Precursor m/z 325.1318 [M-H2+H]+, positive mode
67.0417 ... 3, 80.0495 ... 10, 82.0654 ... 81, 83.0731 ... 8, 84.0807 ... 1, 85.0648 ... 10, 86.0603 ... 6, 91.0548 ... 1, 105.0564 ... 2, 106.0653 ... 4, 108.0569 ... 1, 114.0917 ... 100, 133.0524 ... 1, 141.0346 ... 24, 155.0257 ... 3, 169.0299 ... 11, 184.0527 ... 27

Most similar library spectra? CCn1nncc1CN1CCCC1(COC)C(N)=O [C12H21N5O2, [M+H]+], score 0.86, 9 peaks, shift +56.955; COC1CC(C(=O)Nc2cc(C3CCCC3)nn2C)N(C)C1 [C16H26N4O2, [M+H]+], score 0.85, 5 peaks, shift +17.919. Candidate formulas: C16H23ClN2O3 (+1.4 ppm), C14H19FN4O4 (+3.5 ppm), C19H19FN2O2 (-8.8 ppm); 44 CHNOPSFCl formulas within 10 ppm. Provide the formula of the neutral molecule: C16H23ClN2O3. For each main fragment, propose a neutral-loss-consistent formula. 184.0527 C9H11ClNO+, 114.0917 C6H12NO+, 85.0648 C5H9O+, 82.0654 C5H8N+, 80.0495 C5H6N+. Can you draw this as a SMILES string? CNC(=O)C1(COC)CCCN1Cc1ccc(OC)cc1Cl. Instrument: Bruker timsTOF Pro 2. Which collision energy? 60 eV. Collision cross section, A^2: 170.9.
